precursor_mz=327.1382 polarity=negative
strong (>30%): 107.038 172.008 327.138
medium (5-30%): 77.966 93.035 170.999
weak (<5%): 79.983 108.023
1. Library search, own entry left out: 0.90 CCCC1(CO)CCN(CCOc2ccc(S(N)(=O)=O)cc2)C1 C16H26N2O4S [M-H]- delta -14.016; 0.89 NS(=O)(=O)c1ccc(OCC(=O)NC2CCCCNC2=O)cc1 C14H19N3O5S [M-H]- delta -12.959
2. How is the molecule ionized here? [M-H]-
3. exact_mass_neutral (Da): 328.1457
4. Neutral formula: C15H24N2O4S
5. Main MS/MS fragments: 172.008 C6H6NO3S-; 170.999 C6H5NO3S-; 93.035 C6H5O-; 77.966 NO2S-
6. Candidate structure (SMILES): S(N)(=O)(=O)c1ccc(OCCNC2(CCO)CCCC2)cc1
7. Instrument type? Bruker timsTOF Pro 2
8. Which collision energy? 20/40/60 eV combined
9. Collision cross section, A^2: 176.4
